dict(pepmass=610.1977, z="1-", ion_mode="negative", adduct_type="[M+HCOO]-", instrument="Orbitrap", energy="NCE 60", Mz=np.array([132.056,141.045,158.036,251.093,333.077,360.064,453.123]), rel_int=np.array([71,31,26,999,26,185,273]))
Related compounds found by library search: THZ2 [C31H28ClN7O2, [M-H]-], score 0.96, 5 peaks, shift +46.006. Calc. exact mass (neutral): 565.1993. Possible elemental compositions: C17H35F3N9O3PS2 (+0.2 ppm), C31H28ClN7O2 (+0.3 ppm), C21H33F6N5O2S2 (+2.7 ppm); 261 CHNOPSFCl formulas within 5 ppm. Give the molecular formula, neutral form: C31H28ClN7O2. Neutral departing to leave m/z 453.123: C7H11NO3. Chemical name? THZ1. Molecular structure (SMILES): CN(C)CC=CC(=O)Nc1ccc(C(=O)Nc2cccc(Nc3ncc(Cl)c(-c4c[nH]c5ccccc45)n3)c2)cc1.
